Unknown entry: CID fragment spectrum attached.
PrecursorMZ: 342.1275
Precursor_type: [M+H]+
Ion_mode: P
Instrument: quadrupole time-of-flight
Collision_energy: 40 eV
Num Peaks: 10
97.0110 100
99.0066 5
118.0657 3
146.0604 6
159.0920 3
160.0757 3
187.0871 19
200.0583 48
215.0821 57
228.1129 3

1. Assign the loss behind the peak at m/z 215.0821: C6H9NS
2. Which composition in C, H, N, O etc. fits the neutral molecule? C18H19N3O2S
3. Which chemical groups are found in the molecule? amide; methoxy; benzene ring; thiophene; pyrazole
4. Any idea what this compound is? 3-(2-methoxyphenyl)-N,1-dimethyl-N-[(thiophen-3-yl)methyl]-1H-pyrazole-4-carboxamide
5. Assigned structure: COc1ccccc1-c1nn(C)cc1C(=O)N(C)Cc1ccsc1
